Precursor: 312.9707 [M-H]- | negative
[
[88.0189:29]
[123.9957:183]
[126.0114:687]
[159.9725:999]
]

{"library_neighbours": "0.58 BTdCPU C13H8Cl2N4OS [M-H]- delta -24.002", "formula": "C13H9Cl3N2O", "fragments": "159.9725 C6H4Cl2N-; 126.0114 C6H5ClN-; 123.9957 C6H3ClN-", "class": "Benzenoids > Benzene and substituted derivatives > Halobenzenes", "smiles": "O=C(Nc1ccc(Cl)cc1)Nc1ccc(Cl)c(Cl)c1", "name": "Triclocarban", "instrument": "Orbitrap ID-X", "collision_energy": "NCE 60%"}
